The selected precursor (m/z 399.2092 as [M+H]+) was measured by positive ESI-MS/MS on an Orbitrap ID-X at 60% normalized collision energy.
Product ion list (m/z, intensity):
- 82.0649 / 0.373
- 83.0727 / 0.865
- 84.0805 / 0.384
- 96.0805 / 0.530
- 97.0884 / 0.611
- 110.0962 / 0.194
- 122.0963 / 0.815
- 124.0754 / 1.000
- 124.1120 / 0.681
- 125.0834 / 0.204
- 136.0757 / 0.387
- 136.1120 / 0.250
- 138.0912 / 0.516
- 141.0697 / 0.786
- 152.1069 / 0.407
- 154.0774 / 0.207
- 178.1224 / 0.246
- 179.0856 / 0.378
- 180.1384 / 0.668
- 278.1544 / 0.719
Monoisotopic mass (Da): 398.2028. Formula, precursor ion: C23H31N2O2S+. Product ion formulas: 124.0754 C7H10NO+, 122.0963 C8H12N+, 83.0727 C5H9N+. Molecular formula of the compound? C23H30N2O2S. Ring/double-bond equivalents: 10. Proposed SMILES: CN=S1(=O)CCCC2(CCCN2C(=O)CCCc2ccc3ccccc3c2)C1.
